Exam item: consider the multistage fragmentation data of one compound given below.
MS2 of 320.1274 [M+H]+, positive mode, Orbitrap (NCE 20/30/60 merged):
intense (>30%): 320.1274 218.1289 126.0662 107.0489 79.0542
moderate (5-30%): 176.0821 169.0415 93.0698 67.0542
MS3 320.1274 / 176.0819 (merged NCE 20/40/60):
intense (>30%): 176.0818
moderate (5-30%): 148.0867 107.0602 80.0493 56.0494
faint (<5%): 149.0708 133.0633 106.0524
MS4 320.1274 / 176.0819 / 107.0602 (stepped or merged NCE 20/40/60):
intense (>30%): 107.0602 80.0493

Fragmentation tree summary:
C15H19ClN5O+, minus C6H9ClN2 gives C9H10N3O+, minus C3H3NO gives C6H7N2+
1. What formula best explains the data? C15H18ClN5O
2. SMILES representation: Cn1ccnc(N2C3CCC2CC(n2cc(Cl)cn2)C3)c1=O
